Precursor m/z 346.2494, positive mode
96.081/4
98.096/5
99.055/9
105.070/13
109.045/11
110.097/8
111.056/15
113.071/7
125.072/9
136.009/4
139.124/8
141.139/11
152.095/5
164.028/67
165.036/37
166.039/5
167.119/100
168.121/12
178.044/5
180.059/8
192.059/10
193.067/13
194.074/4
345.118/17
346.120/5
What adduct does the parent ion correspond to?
[M+H]+
Give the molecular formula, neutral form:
C20H31N3O2
Please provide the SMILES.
CN1C2CCC1CN(C(=O)NCc1cccc(COC(C)C)c1)CC2
Give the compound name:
9-methyl-N-({3-[(propan-2-yloxy)methyl]phenyl}methyl)-3,9-diazabicyclo[4.2.1]nonane-3-carboxamide
Which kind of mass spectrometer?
Bruker timsTOF Pro 2
Which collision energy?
40 eV
CCS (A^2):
178.9
